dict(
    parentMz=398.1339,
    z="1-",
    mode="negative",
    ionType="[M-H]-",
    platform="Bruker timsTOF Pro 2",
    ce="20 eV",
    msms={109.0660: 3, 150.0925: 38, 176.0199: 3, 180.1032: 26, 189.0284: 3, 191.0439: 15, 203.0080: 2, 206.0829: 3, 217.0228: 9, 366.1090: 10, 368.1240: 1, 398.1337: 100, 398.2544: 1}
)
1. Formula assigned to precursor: C18H19F3N3O4-
2. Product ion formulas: 366.1090 C17H15F3N3O3-, 217.0228 C8H4F3N2O2-, 191.0439 C7H6F3N2O-, 180.1032 C10H14NO2-, 150.0925 C9H12NO-
3. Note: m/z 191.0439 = C7H6F3N2O-
4. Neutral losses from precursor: CH4O (methanol) to 366.1090
5. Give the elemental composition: C18H20F3N3O4
6. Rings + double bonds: 9
7. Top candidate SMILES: CCc1ccc(C2COCCN2C(=O)Nc2cnc(C(F)(F)F)cc2OC)o1
